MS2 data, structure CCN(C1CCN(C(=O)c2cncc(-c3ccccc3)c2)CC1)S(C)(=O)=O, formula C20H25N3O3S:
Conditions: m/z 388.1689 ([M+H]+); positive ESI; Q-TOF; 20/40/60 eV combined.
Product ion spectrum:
388.170=1.00;182.061=0.46;154.066=0.22;184.076=0.18;225.103=0.17;294.160=0.11;182.097=0.11;169.089=0.09
